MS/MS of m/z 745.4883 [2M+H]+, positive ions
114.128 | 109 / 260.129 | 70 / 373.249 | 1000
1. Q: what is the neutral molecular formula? C22H32N2O3
2. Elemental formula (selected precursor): C44H65N4O6+
3. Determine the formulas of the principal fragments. 373.249 C22H33N2O3+, 260.129 C15H18NO3+, 114.128 C7H16N+
4. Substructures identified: amide; benzene ring
5. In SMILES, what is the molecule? N(C)(C(=O)c1ccccc1NC(=O)C1OCCC1C(C)C)C1CCCCC1
6. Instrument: Bruker timsTOF Pro 2
7. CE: 20 eV
8. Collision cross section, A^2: 266.4
